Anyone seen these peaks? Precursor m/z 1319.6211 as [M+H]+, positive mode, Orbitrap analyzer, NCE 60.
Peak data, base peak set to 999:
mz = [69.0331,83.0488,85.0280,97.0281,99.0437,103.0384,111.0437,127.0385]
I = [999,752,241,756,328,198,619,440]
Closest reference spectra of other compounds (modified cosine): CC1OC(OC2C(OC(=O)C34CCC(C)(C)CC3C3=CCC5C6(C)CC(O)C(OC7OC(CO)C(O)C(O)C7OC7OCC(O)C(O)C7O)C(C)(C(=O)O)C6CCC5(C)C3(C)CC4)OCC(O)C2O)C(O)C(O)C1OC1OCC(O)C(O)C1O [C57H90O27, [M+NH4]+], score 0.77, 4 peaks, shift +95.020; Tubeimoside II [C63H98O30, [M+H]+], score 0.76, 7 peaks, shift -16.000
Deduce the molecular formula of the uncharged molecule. C63H98O29
Fragment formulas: 97.0281 C5H5O2+, 83.0488 C5H7O+, 69.0331 C4H5O+
Superclass/class: Prenol lipids
Biosynthetic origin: Terpenoids > Triterpenoids
Title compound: Tubeimoside 1
Structure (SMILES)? CC12CCC3C(C)(C)C(OC4OC(CO)C(O)C(O)C4OC4OCC(OC(=O)CC(C)(O)CC(=O)O)C(O)C4O)C(O)CC3(C)C1CC=C1C3CC(C)(C)CCC3(C(=O)OC3OCC(O)C(OC4OCC(O)C(O)C4O)C3OC3OC(C)C(O)C(O)C3O)C=CC12C
Known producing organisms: Bolbostemma paniculatum
